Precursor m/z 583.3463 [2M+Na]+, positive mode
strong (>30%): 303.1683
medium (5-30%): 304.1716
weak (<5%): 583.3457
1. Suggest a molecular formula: C15H24N2O3
2. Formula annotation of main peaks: 303.1683 C15H24N2NaO3+
3. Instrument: Bruker timsTOF Pro 2
4. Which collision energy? 20 eV
5. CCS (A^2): 256.3
